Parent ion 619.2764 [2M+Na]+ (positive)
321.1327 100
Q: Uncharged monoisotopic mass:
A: 298.1430
Q: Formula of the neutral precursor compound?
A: C16H18N4O2
Q: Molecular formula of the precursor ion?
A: C32H36N8NaO4+
Q: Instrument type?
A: Bruker timsTOF Pro 2
Q: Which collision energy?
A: 20/40/60 eV combined
Q: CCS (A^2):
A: 237.8
